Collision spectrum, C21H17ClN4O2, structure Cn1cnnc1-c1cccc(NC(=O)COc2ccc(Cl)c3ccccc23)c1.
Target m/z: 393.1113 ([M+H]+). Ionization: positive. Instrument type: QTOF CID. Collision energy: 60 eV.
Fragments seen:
132.0447, 2 "C8H6NO+"; 146.0716, 8 "C8H8N3+"; 147.0794, 13; 158.0717, 6 "C9H8N3+"; 173.0827, 13 "C9H9N4+"; 173.0953, 6; 174.0667, 3; 174.0904, 18 "C11H12NO+"; 187.0981, 21 "C10H11N4+"; 188.0947, 4; 200.0703, 2 "C12H10NO2+"; 215.0932, 100 "C11H11N4O+"
